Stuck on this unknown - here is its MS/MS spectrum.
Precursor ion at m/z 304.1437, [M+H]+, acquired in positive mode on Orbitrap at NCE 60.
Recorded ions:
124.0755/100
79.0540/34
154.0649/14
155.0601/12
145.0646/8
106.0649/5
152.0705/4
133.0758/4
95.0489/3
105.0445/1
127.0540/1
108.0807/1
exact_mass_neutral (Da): 303.1372
Top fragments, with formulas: 154.0649 C11H8N+; 133.0758 C8H9N2+; 106.0649 C7H8N+
How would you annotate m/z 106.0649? C7H8N+
The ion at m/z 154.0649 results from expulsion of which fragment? C8H10N2O
Give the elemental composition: C19H17N3O
Structure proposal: CCc1ccc(C(=O)NN=Cc2cccc3ccccc23)nc1
